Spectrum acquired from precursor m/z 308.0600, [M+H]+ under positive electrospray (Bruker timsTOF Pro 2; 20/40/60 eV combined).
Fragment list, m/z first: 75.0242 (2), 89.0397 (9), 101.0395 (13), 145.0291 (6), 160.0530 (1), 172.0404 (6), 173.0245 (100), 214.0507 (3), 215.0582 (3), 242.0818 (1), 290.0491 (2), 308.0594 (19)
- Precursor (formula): C14H14NO5S+
- Fragmentation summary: 214.0507 C12H8NO3+, 173.0245 C10H5O3+, 172.0404 C10H6NO2+, 145.0291 C9H5O2+, 101.0395 C8H5+
- Elemental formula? C14H13NO5S
- Annotated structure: O=C(NC1CCS(=O)(=O)C1)c1cc2ccccc2oc1=O
